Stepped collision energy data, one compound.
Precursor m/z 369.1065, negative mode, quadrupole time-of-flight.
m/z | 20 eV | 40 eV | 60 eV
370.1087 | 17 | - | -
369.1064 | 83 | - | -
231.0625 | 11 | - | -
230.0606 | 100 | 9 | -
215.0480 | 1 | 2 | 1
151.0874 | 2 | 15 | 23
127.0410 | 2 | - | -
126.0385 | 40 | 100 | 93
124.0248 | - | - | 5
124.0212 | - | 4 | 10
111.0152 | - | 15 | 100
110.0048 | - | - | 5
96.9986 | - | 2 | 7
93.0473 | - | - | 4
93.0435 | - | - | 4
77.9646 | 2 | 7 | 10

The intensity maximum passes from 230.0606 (C8H12N3O3S-) at low energy to 111.0152 (C5H5NS-) at high energy.
{"adduct": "[M-H]-", "formula": "C15H22N4O3S2", "smiles": "c1(C(C)CNS(=O)(=O)c2cnn(C3CCOCC3)c2)nc(C)cs1", "name": "N-[2-(4-methyl-1,3-thiazol-2-yl)propyl]-1-(oxan-4-yl)-1H-pyrazole-4-sulfonamide"}
